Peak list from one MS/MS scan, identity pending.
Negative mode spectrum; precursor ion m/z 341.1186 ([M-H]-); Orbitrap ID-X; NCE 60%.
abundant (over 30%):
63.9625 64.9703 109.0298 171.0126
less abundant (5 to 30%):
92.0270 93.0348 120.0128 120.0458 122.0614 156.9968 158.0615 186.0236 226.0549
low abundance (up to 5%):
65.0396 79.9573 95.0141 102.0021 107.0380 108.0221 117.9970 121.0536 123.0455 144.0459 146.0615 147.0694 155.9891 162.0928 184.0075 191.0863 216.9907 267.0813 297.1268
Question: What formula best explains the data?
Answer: C15H22N2O5S
Question: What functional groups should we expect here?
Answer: carboxylic acid; methoxy; tertiary amine; sulfonamide; benzene ring
Question: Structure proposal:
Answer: c1(S(=O)(=O)NCC2CC(N(C)C)C2)cc(OC)ccc1C(=O)O
